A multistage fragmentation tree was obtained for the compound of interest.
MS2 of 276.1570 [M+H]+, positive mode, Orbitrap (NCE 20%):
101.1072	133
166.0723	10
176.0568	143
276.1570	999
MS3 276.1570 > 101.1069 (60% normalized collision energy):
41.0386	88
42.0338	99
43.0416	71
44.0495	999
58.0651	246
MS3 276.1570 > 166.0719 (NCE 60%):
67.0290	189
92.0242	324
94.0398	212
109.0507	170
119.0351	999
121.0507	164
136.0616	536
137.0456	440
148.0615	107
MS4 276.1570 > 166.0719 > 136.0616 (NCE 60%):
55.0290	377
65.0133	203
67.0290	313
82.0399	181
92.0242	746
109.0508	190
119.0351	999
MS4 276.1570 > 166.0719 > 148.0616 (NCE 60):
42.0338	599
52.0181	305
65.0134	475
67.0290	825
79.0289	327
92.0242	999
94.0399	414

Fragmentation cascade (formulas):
C12H18N7O+ -(C7H5N5O)-> C5H13N2+
Question: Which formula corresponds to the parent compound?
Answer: C12H17N7O
Question: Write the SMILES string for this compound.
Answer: CC1CNCCN1C(=O)Cn1cnc2c(N)ncnc21
